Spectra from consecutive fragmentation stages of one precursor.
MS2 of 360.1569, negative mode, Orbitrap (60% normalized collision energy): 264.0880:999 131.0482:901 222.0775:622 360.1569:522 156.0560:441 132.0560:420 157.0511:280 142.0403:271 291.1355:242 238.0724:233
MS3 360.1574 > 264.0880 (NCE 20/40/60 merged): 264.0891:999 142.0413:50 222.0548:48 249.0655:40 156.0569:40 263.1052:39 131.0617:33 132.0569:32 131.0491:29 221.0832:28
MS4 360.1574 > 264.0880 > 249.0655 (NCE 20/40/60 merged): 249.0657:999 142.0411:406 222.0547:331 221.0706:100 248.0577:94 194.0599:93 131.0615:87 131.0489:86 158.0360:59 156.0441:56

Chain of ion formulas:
C19H18N7O- -(C5H8N2)-> C14H10N5O- -(CH3)-> C13H7N5O-
Give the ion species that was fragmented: [M-H]-
Based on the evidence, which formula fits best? C19H19N7O
Compound: 1-(1H-1,3-BENZODIAZOL-2-YL)-4-(1-ETHYL-1H-PYRAZOL-4-YL)-3-METHYL-1H,4H,5H,6H,7H-PYRAZOLO[3,4-B]PYRIDIN-6-ONE
Top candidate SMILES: CCn1cc(C2CC(=O)Nc3c2c(C)nn3-c2nc3ccccc3[nH]2)cn1
